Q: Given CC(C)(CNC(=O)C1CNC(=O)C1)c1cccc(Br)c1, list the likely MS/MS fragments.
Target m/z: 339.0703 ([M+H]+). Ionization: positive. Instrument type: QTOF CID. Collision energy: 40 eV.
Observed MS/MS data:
over 30%	100.0397 [C4H6NO2+]; 168.9653
5 to 30%	72.0449 [C3H6NO+]; 83.0127 [C4H3O2+]; 84.0444 [C4H6NO+]; 112.0395 [C5H6NO2+]; 129.0657 [C5H9N2O2+]; 154.0868 [C8H12NO2+]; 182.9806 [C8H8Br+]; 211.0127 [C10H12Br+]
up to 5%	117.0703 [C9H9+]; 132.0933 [C10H12+]; 312.0414
